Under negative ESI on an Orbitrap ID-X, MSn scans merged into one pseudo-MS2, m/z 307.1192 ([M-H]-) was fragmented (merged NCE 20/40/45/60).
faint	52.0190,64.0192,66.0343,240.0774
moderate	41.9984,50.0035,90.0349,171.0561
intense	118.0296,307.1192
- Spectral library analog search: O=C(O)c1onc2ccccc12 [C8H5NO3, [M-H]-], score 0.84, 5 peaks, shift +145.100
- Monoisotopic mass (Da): 308.1273
- Formula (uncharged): C17H16N4O2
- Give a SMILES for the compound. n1(CCNC(=O)c2[nH]nc3c2COc2ccccc2-3)cccc1
